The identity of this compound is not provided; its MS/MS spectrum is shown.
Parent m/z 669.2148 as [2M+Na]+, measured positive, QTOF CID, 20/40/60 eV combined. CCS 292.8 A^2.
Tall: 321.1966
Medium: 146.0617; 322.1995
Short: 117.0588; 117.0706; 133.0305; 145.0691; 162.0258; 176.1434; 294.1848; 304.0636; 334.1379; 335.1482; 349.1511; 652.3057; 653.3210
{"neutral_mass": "323.1133", "precursor_ion": "C34H32F6N2NaO4+", "formula": "C17H16F3NO2", "rdbe": "9", "groups": "amide; benzene ring; trifluoromethyl", "name": "2-ethoxy-N-{[4-(trifluoromethyl)phenyl]methyl}benzamide", "smiles": "O(CC)c1ccccc1C(=O)NCc1ccc(C(F)(F)F)cc1"}
